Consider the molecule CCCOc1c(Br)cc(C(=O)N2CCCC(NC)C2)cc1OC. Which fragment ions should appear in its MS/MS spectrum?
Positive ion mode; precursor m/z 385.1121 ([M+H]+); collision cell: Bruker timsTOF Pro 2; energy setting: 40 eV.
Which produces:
BEGIN PEAKS
• 200.956;6.1 = C7H6BrO2+
• 228.950;100.0 = C8H6BrO3+
• 270.997;6.2 = C11H12BrO3+
END PEAKS
Collision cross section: 191.2
